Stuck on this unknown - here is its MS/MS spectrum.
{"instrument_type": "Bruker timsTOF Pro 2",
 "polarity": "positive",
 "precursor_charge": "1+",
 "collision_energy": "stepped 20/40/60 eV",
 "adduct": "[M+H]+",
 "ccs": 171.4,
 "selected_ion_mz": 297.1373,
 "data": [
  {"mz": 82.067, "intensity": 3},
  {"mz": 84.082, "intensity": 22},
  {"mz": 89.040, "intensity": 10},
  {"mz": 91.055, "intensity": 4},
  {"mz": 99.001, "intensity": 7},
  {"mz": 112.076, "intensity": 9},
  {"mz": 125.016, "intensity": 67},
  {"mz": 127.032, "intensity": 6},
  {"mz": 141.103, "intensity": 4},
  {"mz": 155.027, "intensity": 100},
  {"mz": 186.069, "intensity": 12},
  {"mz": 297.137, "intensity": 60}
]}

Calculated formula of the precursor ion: C15H22ClN2O2+. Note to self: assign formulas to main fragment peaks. 155.027 C8H8ClO+, 125.016 C7H6Cl+, 84.082 C5H10N+. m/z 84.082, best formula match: C5H10N+. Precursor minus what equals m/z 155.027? C7H14N2O. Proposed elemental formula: C15H21ClN2O2. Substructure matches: amide, methoxy, secondary amine, benzene ring, pyrrolidine, aryl chloride. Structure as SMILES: COc1ccc(Cl)cc1CN(C)C(=O)C1(C)CCNC1.
